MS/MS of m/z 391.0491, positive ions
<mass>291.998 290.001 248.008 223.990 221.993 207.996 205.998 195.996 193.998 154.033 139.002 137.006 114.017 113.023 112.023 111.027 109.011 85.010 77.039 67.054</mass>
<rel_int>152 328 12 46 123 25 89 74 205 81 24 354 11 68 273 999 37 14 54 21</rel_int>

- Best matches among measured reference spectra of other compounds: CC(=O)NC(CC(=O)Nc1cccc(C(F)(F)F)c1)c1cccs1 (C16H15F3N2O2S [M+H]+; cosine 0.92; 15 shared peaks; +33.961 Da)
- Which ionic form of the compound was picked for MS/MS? [M+H]+
- Monoisotopic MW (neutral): 390.0417
- Candidate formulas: C16H14ClF3N2O2S (+0.4 ppm), C12H16F2O10S (-3.6 ppm), C13H18ClF2O7P (-7.3 ppm); 231 CHNOPSFCl formulas within 10 ppm
- Identify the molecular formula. C16H14ClF3N2O2S
- Assign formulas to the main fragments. 193.998 C7H4ClF3N+, 137.006 C7H5OS+, 111.027 C6H7S+
- Functional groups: amide; benzene ring; thiophene; trifluoromethyl; aryl chloride
- Candidate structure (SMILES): c1(NC(=O)CC(NC(C)=O)c2cccs2)ccc(Cl)c(C(F)(F)F)c1
- MS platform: Bruker timsTOF Pro 2
- Energy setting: 40 eV
- Collision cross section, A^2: 191.0
